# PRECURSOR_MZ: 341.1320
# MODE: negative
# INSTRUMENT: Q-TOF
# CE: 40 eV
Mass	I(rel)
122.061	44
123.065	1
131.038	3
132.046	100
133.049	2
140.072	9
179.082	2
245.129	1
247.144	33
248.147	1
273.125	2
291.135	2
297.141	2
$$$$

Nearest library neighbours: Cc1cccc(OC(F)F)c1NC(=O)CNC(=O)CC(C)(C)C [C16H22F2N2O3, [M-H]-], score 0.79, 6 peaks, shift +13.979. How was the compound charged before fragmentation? [M-H]-. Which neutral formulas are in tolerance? C16H20F2N2O4 (+0.5 ppm), C16H23FN2O3S (-6.0 ppm), C15H23F4O2P (+6.1 ppm), C12H24F2N4OS2 (+9.7 ppm); 63 CHNOPSFCl formulas within 10 ppm. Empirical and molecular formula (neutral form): C16H20F2N2O4. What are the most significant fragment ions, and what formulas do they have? 247.144 C14H19N2O2-, 140.072 C7H10NO2-, 132.046 C8H6NO-, 122.061 C7H8NO-. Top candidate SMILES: Cc1ccc(OC(F)F)c(NC(=O)CN2CCCC(C(=O)O)C2)c1.
